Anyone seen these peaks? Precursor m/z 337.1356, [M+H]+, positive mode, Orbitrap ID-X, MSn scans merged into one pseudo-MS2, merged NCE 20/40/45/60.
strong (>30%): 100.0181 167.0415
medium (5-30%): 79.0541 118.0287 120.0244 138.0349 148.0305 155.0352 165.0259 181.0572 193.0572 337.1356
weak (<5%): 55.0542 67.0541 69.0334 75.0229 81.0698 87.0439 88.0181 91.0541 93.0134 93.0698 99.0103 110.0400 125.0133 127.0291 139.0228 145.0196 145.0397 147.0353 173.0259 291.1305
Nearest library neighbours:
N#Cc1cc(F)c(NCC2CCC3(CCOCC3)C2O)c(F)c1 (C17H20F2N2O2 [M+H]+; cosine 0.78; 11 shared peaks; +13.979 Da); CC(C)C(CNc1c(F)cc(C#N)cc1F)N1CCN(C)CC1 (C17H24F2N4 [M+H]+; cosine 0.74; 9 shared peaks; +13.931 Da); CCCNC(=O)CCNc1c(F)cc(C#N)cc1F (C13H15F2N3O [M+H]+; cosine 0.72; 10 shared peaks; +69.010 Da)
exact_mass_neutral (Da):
336.1285
Candidate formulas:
C17H18F2N2O3 (-0.7 ppm), C20H17FN2O2 (+2.7 ppm), C12H21FN4O4S (+4.7 ppm); 32 CHNOPSFCl formulas within 5 ppm
Top-ranked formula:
C17H18F2N2O3
functional_groups:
carboxylic acid; aniline nitrogen; nitrile; benzene ring; piperidine; aryl fluoride
Proposed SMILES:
c1c(C#N)cc(F)c(N2CCC(C3CCC(C(=O)O)O3)CC2)c1F
Which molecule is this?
(2R,5S)-5-[1-(4-cyano-2,6-difluorophenyl)piperidin-4-yl]oxolane-2-carboxylic acid
